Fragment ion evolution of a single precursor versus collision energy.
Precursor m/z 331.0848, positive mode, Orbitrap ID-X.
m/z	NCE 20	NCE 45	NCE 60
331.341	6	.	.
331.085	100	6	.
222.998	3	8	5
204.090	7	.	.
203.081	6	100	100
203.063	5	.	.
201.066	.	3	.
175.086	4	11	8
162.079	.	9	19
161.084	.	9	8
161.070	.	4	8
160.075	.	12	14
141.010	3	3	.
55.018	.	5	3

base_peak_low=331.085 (C17H16ClN2O3+); base_peak_high=203.081 (C11H11N2O2+)
1. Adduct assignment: [M+H]+
2. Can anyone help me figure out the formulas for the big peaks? 203.081 C11H11N2O2+, 175.086 C10H11N2O+, 162.079 C9H10N2O+, 160.075 C10H10NO+
3. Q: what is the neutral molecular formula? C17H15ClN2O3
4. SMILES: O=C(COc1ccc(Cl)cc1)Nc1ccc2c(c1)CCC(=O)N2
